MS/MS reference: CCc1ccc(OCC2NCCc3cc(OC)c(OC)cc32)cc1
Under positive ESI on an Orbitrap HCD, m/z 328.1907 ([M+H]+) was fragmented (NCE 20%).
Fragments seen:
strong (>30%): 206.1178 [C12H16NO2+] 328.1908 [C20H26NO3+]
medium (5-30%): 147.0805 [C10H11O+] 165.0912 [C10H13O2+] 175.0993 [C11H13NO+] 189.0912 [C12H13O2+] 190.0989 [C12H14O2+] 311.1644 [C20H23O3+]
